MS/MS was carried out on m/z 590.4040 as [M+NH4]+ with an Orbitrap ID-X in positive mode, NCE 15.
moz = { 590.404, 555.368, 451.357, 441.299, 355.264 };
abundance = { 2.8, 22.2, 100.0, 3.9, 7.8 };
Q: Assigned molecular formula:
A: C34H52O7
Q: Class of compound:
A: Prenol lipids / Triterpenoids
Q: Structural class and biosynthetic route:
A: Terpenoids / Triterpenoids
Q: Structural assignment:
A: C=C(CCC(C)C1CCC2(C)C3=C(CC(O)C12C)C1(C)CCC(OC(=O)CC(=O)O)C(C)(C)C1CC3)C(C)C(=O)O
